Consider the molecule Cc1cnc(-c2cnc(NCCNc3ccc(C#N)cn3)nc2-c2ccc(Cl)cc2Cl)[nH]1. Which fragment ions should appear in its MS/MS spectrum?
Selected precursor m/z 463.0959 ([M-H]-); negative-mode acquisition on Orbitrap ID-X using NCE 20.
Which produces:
134.0355 (96), 282.0537 (175), 389.1028 (91), 427.1180 (999)
